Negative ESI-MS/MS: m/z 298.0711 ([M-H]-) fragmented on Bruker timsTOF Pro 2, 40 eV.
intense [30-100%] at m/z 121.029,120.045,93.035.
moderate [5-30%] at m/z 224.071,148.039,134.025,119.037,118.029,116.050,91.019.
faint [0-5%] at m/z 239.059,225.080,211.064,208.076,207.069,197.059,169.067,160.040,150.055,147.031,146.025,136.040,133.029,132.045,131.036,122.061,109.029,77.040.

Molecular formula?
C16H13NO5
Identify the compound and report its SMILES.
O=C(O)c1ccc(C(=O)NCc2cccc3c2OCO3)cc1
